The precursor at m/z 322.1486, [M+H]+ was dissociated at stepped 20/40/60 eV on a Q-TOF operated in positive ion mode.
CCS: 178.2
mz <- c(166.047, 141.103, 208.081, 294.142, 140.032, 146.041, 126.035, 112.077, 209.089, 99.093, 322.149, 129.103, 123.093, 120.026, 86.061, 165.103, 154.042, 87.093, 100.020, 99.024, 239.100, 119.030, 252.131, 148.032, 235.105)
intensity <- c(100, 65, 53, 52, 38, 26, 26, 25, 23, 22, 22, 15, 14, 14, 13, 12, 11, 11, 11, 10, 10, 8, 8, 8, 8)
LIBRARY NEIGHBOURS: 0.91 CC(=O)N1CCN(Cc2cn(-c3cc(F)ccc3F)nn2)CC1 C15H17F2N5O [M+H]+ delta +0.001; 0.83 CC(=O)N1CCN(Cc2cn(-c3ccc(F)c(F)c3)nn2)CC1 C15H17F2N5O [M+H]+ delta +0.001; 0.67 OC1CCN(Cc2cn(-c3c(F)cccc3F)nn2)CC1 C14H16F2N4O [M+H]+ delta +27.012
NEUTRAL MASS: 321.1401
FORMULA: C15H17F2N5O
PRECURSOR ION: C15H18F2N5O+
SMILES: CC(=O)N1CCN(Cc2cn(-c3c(F)cccc3F)nn2)CC1
